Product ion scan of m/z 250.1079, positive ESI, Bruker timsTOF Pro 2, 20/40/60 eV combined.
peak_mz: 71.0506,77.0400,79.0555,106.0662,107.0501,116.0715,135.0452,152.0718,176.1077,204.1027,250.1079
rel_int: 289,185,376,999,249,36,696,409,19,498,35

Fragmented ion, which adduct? [M+H]+
Based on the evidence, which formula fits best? C13H15NO4
Proposed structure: C(NC(=O)C1CCCO1)(C(=O)O)c1ccccc1
